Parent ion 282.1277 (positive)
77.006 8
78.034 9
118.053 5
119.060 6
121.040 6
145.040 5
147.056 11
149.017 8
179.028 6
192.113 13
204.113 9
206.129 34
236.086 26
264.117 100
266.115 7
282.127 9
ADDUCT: [M+H]+
NEUTRAL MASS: 281.1198
CANDIDATE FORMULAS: C10H20FN3O3S (-1.8 ppm), C13H19N3O2S (+2.2 ppm), C12H21ClFNO3 (+3.6 ppm), C9H19N3O7 (-6.7 ppm), C10H23N3O2S2 (-9.8 ppm); 20 CHNOPSFCl formulas within 10 ppm
FORMULA: C13H19N3O2S
PRECURSOR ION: C13H20N3O2S+
SMILES: CCCNC(=O)c1ccc(N2CCS(=O)CC2)nc1
INSTRUMENT: Bruker timsTOF Pro 2
COLLISION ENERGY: stepped 20/40/60 eV
CCS: 169.5
